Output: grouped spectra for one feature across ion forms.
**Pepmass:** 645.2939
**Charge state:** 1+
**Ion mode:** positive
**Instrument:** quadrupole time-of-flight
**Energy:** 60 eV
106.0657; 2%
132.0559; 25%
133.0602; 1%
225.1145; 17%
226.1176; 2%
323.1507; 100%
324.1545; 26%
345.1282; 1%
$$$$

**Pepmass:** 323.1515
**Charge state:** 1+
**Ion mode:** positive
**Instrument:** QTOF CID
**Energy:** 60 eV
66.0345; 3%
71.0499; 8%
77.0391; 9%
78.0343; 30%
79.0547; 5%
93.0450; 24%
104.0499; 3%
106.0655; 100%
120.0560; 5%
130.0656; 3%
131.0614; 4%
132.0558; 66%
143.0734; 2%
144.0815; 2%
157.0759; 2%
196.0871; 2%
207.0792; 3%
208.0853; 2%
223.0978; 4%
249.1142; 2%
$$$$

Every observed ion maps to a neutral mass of 322.1433 from 645.2939 as [2M+H]+, 322.1442 from 323.1515 as [M+H]+.
1. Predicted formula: C18H18N4O2
2. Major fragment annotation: from the [2M+H]+ precursor, 323.1507 C18H19N4O2+; 225.1145 C13H13N4+; 132.0559 C7H6N3+
3. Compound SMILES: O=C(Nc1ccc(Cc2nnc3ccccn23)cc1)C1CCCO1
